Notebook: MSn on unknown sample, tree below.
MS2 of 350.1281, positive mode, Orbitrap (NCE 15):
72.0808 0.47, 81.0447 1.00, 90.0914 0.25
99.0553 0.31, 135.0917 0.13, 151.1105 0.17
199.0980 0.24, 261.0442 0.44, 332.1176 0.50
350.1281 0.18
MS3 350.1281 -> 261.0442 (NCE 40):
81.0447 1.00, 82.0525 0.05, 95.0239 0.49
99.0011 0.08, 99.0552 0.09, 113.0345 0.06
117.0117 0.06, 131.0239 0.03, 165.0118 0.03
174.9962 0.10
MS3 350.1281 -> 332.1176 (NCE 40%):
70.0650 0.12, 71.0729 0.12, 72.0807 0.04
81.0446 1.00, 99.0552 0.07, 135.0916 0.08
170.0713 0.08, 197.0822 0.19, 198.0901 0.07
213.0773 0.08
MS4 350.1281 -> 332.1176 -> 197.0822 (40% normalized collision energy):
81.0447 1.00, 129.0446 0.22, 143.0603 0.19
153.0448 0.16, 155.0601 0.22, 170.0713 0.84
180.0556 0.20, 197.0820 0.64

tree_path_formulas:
C15H20N5O3S+ -(C4H11NO)-> C11H9N4O2S+
C15H20N5O3S+ -(H2O)-> C15H18N5O2S+ -(C4H9NO2S)-> C11H9N4+
ADDUCT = [M+H]+
FORMULA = C15H19N5O3S
SMILES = N(Cc1ccn[nH]1)c1cc(C#N)ccc1S(=O)(=O)NCC(C)(C)O
